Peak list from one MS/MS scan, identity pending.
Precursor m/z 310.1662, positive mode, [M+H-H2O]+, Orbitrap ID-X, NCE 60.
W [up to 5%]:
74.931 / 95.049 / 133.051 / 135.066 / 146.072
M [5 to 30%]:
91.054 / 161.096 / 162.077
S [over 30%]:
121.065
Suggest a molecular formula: C17H21N5O2
Output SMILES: COc1ccc(CC(C)(O)CNc2ncnc3c2ncn3C)cc1
